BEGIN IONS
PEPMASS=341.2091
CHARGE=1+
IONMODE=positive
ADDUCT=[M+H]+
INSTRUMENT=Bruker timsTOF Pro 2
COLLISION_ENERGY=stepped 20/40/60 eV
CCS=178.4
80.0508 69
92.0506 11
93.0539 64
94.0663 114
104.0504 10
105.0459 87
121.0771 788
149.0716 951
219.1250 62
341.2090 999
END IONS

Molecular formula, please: C18H24N6O. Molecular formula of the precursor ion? C18H25N6O+. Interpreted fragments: 149.0716 C8H9N2O+, 121.0771 C7H9N2+, 94.0663 C6H8N+. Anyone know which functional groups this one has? amide, pyrazole. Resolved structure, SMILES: Cc1ccc(N2CCCN(C(=O)c3cnn(C)c3C3CC3)CC2)nn1. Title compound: 1-(5-cyclopropyl-1-methyl-1H-pyrazole-4-carbonyl)-4-(6-methylpyridazin-3-yl)-1,4-diazepane.
